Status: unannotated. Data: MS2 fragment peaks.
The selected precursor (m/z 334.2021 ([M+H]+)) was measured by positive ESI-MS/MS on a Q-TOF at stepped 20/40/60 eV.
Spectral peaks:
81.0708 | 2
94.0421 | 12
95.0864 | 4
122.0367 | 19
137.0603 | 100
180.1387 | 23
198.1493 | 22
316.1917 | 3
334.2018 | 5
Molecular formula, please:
C19H27NO4
Deduced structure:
COc1cc(CN(C(=O)CC2CCCCC2O)C2CC2)ccc1O
